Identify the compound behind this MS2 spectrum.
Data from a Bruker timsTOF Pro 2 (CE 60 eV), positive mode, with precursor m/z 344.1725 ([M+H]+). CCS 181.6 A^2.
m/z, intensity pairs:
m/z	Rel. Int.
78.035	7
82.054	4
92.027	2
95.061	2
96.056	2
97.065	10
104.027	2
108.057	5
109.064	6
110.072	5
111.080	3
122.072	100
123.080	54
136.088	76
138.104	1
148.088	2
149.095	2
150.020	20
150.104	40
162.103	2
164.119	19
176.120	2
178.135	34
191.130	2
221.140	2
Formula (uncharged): C17H21N5O3
SMILES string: C(CNC(=O)c1ccccc1[N+](=O)[O-])Cc1nnc2n1CCCCC2
